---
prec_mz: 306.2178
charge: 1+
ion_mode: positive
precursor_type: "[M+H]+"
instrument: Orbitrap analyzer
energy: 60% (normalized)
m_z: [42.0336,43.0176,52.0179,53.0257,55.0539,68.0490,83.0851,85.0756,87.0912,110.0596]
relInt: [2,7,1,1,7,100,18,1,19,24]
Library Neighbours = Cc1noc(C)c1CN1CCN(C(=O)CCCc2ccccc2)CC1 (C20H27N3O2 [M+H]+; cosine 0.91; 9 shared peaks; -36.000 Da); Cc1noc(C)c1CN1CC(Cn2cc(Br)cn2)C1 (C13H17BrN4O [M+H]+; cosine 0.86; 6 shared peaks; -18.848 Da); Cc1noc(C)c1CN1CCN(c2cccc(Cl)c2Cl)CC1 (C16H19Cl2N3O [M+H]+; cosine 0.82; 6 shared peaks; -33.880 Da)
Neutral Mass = 305.2103
Candidate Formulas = C17H27N3O2 (+0.6 ppm), C10H27N9S (-1.6 ppm), C14H28FN3O3 (-3.1 ppm), C12H28ClN7 (+3.4 ppm), C15H32NO3P (-4.8 ppm)
Formula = C17H27N3O2
Smiles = Cc1noc(C)c1CN1CCN(C(=O)C2CCCCC2)CC1
